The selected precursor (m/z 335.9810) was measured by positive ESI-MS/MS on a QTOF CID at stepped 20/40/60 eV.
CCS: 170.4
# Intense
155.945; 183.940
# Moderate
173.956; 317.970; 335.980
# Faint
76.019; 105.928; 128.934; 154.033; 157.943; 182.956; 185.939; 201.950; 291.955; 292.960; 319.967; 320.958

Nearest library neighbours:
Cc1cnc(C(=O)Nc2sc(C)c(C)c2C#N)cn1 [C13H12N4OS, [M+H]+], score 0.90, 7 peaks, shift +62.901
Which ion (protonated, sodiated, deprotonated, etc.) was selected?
[M+H]+
Formula:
C13H10BrN3OS
What's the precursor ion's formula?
C13H11BrN3OS+
Give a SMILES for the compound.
CCc1cc(C#N)c(NC(=O)c2ccc(Br)cn2)s1
